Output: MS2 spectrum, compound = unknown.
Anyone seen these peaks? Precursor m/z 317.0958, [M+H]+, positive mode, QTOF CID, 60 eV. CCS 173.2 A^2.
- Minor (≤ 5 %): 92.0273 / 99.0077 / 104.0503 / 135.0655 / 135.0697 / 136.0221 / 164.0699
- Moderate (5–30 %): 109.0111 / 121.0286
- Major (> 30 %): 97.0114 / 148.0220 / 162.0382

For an [M+H]+ ion, the uncharged species has mass 317.0958 - 1.0073 = 316.0885 Da.
Accurate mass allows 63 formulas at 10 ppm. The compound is C16H16N2O3S (+1.1 ppm, 10 rings plus double bonds).
Annotated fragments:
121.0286 C7H5O2+, loss of C9H12N2OS
97.0114 C5H5S+, loss of C11H12N2O3
92.0273 C6H4O+, loss of C10H13N2O2S
Bond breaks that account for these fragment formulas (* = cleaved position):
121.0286 *Oc1cccc(C(*)=O)c1
97.0114 *Cc1cccs1
92.0273 *Oc1cccc(*)c1
Matched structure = 4-{3-[(thiophen-2-yl)methoxy]benzoyl}piperazin-2-one, C16H16N2O3S, O=C1CN(C(=O)c2cccc(OCc3cccs3)c2)CCN1
